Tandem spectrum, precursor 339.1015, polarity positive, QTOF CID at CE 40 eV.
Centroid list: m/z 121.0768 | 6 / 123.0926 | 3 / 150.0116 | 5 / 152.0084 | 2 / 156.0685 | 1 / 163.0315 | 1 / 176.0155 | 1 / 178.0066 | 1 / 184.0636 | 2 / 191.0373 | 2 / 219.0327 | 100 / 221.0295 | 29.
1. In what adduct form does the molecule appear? [M+H]+
2. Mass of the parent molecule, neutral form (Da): 338.0934
3. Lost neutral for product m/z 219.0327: C7H8N2
4. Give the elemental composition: C18H15ClN4O
5. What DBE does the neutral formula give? 13
6. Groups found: amide; benzene ring; pyridine; pyrazole; aryl chloride
7. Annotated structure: Cc1nn(-c2ccc(Cl)cc2)cc1C(=O)N1CCc2cnccc21
